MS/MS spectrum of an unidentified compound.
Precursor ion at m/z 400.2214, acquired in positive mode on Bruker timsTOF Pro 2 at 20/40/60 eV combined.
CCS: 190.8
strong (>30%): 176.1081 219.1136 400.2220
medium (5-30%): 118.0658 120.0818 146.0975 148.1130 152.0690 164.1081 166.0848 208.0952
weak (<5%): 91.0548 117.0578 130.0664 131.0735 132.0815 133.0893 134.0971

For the [M+H]+ case the neutral comes to 400.2214 - 1.0073 = 399.2141 Da.
Elemental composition C20H28F3N3O2 (+1.9 ppm, RDBE 7), picked from 64 formulas within 10 ppm.
What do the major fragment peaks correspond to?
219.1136 C12H15N2O2+, loss of C8H14F3N
208.0952 C9H13F3NO+, loss of C11H16N2O
166.0848 C7H11F3N+, loss of C13H18N2O2
152.0690 C6H9F3N+, loss of C14H20N2O2
131.0735 C9H9N+, loss of C11H20F3N2O2
117.0578 C8H7N+, loss of C12H22F3N2O2
Fragment-to-structure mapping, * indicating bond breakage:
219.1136 *C(=O)NCc1ccccc1N1CCOCC1
208.0952 *C(=O)N1CCC(C(F)(F)F)C(C)(C)C1
Verdict: CC1(C)CN(C(=O)NCc2ccccc2N2CCOCC2)CCC1C(F)(F)F (formula C20H28F3N3O2).
